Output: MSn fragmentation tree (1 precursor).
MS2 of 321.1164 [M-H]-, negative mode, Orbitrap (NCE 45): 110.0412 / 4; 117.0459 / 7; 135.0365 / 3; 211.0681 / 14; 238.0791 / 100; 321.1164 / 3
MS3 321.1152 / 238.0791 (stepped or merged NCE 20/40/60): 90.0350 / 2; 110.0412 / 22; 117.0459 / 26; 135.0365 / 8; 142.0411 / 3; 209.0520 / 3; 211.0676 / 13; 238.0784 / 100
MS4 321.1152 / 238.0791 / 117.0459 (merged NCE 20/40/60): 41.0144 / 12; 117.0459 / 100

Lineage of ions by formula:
C18H14FN4O-, minus C4H5NO gives C14H9FN3-
formula: C18H15FN4O
smiles: O=C(NC1CC1)c1nc(Nc2ccc(F)cc2)c2ccccc2n1
